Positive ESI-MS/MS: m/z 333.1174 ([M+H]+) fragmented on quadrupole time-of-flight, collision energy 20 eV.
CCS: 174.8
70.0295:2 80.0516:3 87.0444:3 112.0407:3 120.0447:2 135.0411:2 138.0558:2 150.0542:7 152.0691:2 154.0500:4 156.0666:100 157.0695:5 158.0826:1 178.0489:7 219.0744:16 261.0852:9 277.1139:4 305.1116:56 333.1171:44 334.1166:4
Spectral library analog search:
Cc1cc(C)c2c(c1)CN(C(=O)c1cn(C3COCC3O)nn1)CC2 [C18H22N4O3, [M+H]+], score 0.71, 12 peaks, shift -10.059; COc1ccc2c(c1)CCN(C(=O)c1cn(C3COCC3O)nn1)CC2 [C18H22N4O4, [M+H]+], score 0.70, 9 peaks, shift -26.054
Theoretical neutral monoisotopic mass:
332.1096
Predicted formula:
C13H15F3N4O3
What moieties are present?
amide, alcohol, trifluoromethyl
Inferred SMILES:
O=C(c1cn(C2COCC2O)nn1)N1CC=C(C(F)(F)F)CC1
